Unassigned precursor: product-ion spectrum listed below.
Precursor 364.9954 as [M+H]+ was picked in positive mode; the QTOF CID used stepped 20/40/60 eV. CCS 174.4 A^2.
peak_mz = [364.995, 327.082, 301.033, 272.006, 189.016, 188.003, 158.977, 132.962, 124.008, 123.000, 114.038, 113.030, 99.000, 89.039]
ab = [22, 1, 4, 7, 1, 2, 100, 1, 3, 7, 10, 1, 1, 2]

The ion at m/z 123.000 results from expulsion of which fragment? C6H11ClN2O2S2
Write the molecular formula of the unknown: C13H14Cl2N2O2S2
SMILES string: Cc1cnc(CCNS(=O)(=O)Cc2c(Cl)cccc2Cl)s1
